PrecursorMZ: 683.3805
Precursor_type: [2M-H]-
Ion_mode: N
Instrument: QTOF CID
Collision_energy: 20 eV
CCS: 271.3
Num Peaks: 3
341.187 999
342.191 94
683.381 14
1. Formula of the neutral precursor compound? C20H26N2O3
2. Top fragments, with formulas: 341.187 C20H25N2O3-
